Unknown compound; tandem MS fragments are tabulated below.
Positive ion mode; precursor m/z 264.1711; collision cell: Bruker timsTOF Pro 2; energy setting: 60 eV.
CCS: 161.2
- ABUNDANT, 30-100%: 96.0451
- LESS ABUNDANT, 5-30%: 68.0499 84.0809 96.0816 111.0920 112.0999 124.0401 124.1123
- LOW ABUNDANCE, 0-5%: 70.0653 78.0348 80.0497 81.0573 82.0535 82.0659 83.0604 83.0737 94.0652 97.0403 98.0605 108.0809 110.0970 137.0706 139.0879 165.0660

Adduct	[M+H]+
Formula	C14H21N3O2
Smiles	Cc1nc(C)c(C(=O)N2CCC(N3CCCC3)C2)o1
